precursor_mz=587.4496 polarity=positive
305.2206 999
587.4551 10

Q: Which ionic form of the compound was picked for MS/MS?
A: [2M+Na]+
Q: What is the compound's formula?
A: C16H30N2O2
Q: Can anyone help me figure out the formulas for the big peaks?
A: 305.2206 C16H30N2NaO2+
Q: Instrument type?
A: Bruker timsTOF Pro 2
Q: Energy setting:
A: stepped 20/40/60 eV
Q: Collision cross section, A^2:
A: 296.5
